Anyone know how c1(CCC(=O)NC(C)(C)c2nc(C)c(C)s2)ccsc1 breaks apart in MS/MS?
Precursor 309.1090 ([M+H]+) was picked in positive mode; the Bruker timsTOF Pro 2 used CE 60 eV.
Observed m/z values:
>30% at m/z 87.027; 154.069.
5-30% at m/z 85.011; 114.038; 126.038.
<5% at m/z 97.011; 139.045.
CCS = 165.8
